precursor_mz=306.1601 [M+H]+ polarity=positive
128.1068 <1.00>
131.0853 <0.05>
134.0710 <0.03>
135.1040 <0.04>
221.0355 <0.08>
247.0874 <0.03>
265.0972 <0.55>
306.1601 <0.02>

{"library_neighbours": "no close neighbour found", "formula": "C16H20FN3O2", "precursor_ion": "C16H21FN3O2+", "fragments": "128.1068 C7H14NO+", "groups": "tertiary amine, benzene ring, morpholine, aryl fluoride", "smiles": "Cc1cc(-c2noc(C(C)N3CCOC(C)C3)n2)ccc1F", "instrument": "Orbitrap ID-X", "collision_energy": "30% (normalized)"}
